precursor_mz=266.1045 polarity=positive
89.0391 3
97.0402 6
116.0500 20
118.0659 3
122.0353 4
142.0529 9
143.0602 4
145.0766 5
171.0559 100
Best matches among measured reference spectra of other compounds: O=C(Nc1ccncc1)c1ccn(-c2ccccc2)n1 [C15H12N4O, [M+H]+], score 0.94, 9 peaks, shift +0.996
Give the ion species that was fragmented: [M+H]+
Candidate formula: C14H11N5O
Main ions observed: 171.0559 C10H7N2O+, 145.0766 C9H9N2+, 143.0602 C9H7N2+, 142.0529 C9H6N2+, 122.0353 C5H4N3O+, 97.0402 C4H5N2O+
Candidate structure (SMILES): O=C(Nc1cnccn1)c1ccn(-c2ccccc2)n1
State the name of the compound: 1-phenyl-N-(pyrazin-2-yl)-1H-pyrazole-3-carboxamide
Instrument: Bruker timsTOF Pro 2
Which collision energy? 40 eV
Collision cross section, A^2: 168.5
